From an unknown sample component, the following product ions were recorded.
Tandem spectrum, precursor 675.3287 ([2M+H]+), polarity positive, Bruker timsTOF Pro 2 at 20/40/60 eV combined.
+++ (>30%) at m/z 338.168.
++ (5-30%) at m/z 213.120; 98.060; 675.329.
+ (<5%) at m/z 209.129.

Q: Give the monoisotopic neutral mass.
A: 337.1602
Q: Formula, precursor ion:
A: C34H43F4N6O4+
Q: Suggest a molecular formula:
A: C17H21F2N3O2
Q: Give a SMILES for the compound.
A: O=C1CCCC(C(=O)N2CCCN(c3cccc(F)c3F)CC2)N1
